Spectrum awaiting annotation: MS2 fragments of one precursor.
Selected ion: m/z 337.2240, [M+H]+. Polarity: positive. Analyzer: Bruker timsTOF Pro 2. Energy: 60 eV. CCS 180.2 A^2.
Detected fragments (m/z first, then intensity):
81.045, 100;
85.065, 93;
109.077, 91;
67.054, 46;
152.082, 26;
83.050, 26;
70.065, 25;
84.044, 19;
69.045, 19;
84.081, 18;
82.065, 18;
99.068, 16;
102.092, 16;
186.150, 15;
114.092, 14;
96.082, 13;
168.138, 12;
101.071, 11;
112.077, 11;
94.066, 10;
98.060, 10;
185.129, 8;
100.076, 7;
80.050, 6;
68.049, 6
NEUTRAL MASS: 336.2161
FORMULA: C17H28N4O3
GROUPS: urea, pyrazole
SMILES: CC(Cn1cccn1)NC(=O)N(CC1CCCO1)CC1CCCO1
